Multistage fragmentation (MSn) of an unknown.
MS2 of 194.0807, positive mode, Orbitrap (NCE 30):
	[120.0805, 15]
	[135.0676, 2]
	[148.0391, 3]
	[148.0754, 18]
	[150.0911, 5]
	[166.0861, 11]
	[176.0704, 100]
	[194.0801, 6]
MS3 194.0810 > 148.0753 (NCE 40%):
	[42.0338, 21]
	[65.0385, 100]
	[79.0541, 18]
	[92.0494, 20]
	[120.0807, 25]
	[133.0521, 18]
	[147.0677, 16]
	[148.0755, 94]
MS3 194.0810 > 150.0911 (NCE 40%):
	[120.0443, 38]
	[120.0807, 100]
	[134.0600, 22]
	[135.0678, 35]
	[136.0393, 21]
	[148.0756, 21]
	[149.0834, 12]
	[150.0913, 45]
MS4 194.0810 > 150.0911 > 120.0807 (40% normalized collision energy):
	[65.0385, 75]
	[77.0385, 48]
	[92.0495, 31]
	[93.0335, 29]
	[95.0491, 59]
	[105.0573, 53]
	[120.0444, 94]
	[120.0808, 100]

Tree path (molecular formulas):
C10H12NO3+ -(CH2O2)-> C9H10NO+
C10H12NO3+ -(CO2)-> C9H12NO+ -(CH2O)-> C8H10N+
Q: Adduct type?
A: [M+H]+
Q: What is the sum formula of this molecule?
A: C10H11NO3
Q: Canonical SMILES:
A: CN1CCOc2c(C(=O)O)cccc21
